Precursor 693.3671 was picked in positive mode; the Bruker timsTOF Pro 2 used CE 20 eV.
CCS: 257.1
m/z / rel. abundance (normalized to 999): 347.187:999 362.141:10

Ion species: [2M+H]+. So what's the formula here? C21H22N4O. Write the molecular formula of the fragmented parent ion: C42H45N8O2+.
